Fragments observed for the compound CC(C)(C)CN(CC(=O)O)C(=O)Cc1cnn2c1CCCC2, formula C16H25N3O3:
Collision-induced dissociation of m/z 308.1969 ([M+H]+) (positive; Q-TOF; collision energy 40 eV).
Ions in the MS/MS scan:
strong (>30%): 135.092 181.098
medium (5-30%): 107.061 163.087
weak (<5%): 111.056 308.198
